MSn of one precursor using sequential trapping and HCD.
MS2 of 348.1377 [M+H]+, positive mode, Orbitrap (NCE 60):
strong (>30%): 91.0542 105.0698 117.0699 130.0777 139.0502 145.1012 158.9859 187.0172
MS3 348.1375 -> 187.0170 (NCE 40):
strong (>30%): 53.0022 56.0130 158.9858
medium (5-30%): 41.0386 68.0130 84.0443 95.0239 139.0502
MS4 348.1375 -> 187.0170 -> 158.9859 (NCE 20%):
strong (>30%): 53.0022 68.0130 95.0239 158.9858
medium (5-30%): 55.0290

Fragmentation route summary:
C17H22N3O3S+ -(C11H15N)-> C6H7N2O3S+ -(C2H4)-> C4H3N2O3S+
{"formula": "C17H21N3O3S", "smiles": "C1CCOc2c(S(=O)(=O)N3CCCC3c3cccc(C)c3)cnn21"}
